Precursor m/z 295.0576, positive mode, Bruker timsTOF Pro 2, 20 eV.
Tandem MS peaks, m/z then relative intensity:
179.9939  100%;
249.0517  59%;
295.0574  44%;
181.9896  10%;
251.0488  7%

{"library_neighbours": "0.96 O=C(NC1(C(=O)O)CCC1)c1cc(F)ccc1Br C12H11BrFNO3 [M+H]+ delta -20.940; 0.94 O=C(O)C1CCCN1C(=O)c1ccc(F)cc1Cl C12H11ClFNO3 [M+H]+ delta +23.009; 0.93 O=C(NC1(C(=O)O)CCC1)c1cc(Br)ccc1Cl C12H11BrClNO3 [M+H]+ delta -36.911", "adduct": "[M+H]+", "candidate_formulas": "C10H15FN2O3S2 (-1.7 ppm), C13H14N2O2S2 (+2.2 ppm), C11H16FO4PS (+4.2 ppm); 67 CHNOPSFCl formulas within 10 ppm", "formula": "C13H14N2O2S2", "fragments": "249.0517 C12H13N2S2+; 179.9939 C8H6NS2+", "neutral_losses": "CH2O2 (formic acid (or H2O + CO)) to 249.0517", "groups": "carboxylic acid; tertiary amine; pyrrolidine; thiophene; thiazole", "smiles": "O=C(O)C1CCCN1Cc1csc(-c2cccs2)n1"}
